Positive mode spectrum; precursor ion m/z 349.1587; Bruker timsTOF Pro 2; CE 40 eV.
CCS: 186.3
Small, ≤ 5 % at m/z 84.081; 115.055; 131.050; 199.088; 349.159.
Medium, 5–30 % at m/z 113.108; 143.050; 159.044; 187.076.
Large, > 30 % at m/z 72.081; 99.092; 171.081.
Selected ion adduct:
[M+H]+
Mass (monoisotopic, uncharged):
348.1508
Note: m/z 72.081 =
C4H10N+
Neutral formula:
C18H24N2O3S
Structure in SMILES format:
CCOc1ccc2cc(S(=O)(=O)N3CCN(CC)CC3)ccc2c1
